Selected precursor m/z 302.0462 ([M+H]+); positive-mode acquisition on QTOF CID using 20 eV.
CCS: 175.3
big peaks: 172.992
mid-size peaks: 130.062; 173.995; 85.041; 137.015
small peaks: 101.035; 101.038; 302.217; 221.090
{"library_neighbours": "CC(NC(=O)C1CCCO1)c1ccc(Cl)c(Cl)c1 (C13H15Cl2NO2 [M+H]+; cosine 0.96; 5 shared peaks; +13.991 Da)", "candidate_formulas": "C12H13Cl2N3O2 (+1.5 ppm), C18H8ClN3 (-5.8 ppm), C9H17FNO3PS2 (+5.9 ppm), C8H5F2N7O4 (+6.0 ppm), C11H4FN7O3 (+9.8 ppm); 58 CHNOPSFCl formulas within 10 ppm", "formula": "C12H13Cl2N3O2", "fragments": "172.992 C8H7Cl2+; 137.015 C8H6Cl+; 130.062 C4H8N3O2+; 101.035 C3H5N2O2+; 85.041 C3H5N2O+", "groups": "amide, urea, benzene ring, aryl chloride", "name": "N-[1-(3,4-dichlorophenyl)ethyl]-2-oxoimidazolidine-4-carboxamide", "smiles": "CC(NC(=O)C1CNC(=O)N1)c1ccc(Cl)c(Cl)c1"}
